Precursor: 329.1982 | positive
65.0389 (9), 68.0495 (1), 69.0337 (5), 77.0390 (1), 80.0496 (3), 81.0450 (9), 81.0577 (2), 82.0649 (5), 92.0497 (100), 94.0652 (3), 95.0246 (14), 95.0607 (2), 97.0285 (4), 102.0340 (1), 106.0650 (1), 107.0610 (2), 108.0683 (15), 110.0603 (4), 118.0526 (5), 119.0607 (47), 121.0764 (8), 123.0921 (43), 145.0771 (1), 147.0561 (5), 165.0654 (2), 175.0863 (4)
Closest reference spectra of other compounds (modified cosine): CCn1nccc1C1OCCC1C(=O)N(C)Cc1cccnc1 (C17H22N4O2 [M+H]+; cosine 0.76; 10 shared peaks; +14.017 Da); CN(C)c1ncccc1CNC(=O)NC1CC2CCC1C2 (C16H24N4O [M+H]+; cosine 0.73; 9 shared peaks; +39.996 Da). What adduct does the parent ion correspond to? [M+H]+. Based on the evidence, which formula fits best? C18H24N4O2. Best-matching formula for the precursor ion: C18H25N4O2+. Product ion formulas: 123.0921 C7H11N2+; 121.0764 C7H9N2+; 119.0607 C7H7N2+; 118.0526 C7H6N2+; 108.0683 C6H8N2+; 95.0246 C4H3N2O+; 92.0497 C6H6N+; 81.0450 C4H5N2+. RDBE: 9. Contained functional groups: amide; pyridine; pyrazole. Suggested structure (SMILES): Cc1cccnc1N(C)C(=O)C1CCOC1c1ccnn1C(C)C. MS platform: Bruker timsTOF Pro 2. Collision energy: 60 eV. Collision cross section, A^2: 176.1.
